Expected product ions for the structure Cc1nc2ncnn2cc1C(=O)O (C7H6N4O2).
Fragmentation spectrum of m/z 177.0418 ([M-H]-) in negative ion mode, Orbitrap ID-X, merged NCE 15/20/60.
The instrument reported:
(133.0514 | 100) = C6H5N4-
(107.0358 | 16)
(66.0092 | 16)
(177.0411 | 4) = C7H5N4O2-
(65.0140 | 4)
(41.0141 | 3)
(91.0296 | 3)
